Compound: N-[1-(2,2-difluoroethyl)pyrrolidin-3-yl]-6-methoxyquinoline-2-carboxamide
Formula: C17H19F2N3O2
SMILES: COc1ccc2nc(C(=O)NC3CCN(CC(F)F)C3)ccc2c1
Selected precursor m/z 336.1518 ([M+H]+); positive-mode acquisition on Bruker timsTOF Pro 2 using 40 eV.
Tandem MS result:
92.031 6 C3H4F2N+
94.047 3 C3H6F2N+
132.063 2 C6H8F2N+
134.078 29 C6H10F2N+
158.061 100 C10H8NO+
186.055 4 C11H8NO2+
336.153 2 C17H20F2N3O2+
